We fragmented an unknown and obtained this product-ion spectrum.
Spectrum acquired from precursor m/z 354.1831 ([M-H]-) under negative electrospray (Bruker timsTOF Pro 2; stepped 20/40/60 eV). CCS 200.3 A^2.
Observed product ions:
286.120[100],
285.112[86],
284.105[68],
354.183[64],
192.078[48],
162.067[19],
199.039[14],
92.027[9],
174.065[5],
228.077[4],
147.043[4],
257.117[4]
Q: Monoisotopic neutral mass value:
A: 355.1896
Q: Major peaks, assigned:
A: 286.120 C15H16N3O3-; 285.112 C15H15N3O3-; 284.105 C15H14N3O3-
Q: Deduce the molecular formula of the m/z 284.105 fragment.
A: C15H14N3O3-
Q: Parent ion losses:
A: C5H8 (isoprene (C5H8)) to 286.120
Q: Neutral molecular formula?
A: C20H25N3O3
Q: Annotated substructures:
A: amide, benzene ring, pyrazole, prenyl
Q: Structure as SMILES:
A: CC(C)=CCOc1cccc(C(=O)Nc2cc(C3CCOCC3)[nH]n2)c1
Q: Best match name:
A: 3-[(3-methylbut-2-en-1-yl)oxy]-N-[5-(oxan-4-yl)-1H-pyrazol-3-yl]benzamide
